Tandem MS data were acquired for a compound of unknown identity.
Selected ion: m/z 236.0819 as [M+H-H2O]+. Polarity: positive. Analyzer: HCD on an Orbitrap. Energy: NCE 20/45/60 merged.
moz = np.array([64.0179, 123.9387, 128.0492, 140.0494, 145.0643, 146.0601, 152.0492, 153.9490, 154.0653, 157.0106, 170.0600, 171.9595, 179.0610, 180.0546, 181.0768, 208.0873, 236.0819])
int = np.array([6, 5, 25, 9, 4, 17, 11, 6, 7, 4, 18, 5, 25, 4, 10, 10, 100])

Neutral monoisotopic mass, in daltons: 253.0851. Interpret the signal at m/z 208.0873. C13H10N3+. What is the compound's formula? C14H11N3O2. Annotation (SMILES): n1ccc(-c2ccccc2)c2c(C(=O)O)nn(C)c12. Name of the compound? 1-methyl-4-phenyl-1H-pyrazolo[3,4-b]pyridine-3-carboxylic acid.
